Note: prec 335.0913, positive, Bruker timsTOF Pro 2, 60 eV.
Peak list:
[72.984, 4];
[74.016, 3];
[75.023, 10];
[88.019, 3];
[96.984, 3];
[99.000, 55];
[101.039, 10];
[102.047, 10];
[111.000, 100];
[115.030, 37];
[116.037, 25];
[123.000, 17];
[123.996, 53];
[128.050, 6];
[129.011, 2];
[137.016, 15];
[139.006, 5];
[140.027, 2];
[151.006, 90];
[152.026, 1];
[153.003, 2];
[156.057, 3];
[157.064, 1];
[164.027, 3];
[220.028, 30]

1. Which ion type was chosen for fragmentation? [M+H]+
2. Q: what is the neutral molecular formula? C15H15ClN4O3
3. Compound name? 2-{1-[2-(3-chlorophenyl)-5-methyl-2H-1,2,3-triazol-4-yl]-N-cyclopropylformamido}acetic acid
4. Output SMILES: Cc1nn(-c2cccc(Cl)c2)nc1C(=O)N(CC(=O)O)C1CC1
